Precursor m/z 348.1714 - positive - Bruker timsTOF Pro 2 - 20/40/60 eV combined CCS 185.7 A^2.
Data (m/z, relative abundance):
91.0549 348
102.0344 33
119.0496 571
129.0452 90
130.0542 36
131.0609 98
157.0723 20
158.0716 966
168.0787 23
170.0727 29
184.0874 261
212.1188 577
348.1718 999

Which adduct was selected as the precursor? [M+H]+
Best-fit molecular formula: C21H21N3O2
Functional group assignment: ester; aniline nitrogen; benzene ring; piperidine
Suggested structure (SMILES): Cc1ccccc1C(=O)OC1CCN(c2nncc3ccccc23)CC1
